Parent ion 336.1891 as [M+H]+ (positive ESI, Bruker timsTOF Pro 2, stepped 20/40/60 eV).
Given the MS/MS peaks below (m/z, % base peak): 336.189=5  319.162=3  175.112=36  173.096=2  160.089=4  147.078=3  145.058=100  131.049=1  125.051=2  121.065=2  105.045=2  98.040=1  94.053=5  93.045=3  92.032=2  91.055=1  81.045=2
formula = C18H23F2N3O
name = {[1-(2,2-difluoroethyl)-1H-pyrazol-4-yl]methyl}[(6-methoxy-1,2,3,4-tetrahydronaphthalen-1-yl)methyl]amine
smiles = COc1ccc2c(c1)CCCC2CNCc1cnn(CC(F)F)c1
